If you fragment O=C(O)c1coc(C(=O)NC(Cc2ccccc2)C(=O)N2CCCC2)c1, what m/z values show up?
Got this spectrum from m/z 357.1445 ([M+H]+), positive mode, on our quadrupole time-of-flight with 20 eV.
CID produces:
357.145   7 C19H21N2O5+
286.071   8 C15H12NO5+
258.077   100 C14H12NO4+
139.003   2 C6H3O4+
72.082   19 C4H10N+
